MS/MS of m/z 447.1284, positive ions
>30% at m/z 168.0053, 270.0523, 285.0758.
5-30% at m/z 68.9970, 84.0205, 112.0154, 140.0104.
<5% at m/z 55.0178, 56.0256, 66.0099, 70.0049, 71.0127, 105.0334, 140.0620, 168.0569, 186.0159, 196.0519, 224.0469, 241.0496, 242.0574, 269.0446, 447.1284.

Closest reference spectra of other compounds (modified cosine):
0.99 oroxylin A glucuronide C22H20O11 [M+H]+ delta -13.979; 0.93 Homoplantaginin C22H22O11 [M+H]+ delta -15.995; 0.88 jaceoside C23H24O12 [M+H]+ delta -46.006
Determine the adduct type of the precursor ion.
[M+H]+
Formula:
C22H22O10
Which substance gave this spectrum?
Oroxylin 7-O-glucoside
Please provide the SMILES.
O(C)c1c(OC2OC(CO)C(O)C(O)C2O)cc2oc(-c3ccccc3)cc(=O)c2c1O
Which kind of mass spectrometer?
Orbitrap ID-X, MSn scans merged into one pseudo-MS2
Energy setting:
stepped or merged NCE 15/20/40/60
